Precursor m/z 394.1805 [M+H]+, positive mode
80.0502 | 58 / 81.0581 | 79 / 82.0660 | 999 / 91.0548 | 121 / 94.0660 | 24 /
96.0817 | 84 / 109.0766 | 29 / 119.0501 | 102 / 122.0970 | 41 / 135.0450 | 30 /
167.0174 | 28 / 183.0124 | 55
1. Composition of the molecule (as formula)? C19H27N3O4S
2. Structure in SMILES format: CN(C)C(=O)CN1C2CCC1CC(NS(=O)(=O)c1cccc3c1OCC3)C2
3. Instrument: Bruker timsTOF Pro 2
4. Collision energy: 60 eV
5. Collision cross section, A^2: 197.8
